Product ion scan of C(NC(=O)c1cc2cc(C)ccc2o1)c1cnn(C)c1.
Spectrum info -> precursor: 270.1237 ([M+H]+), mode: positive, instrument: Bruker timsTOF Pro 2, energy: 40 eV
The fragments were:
# +++, over 30%
95.0608
# ++, 5 to 30%
103.0546 159.0446
# +, up to 5%
83.0609
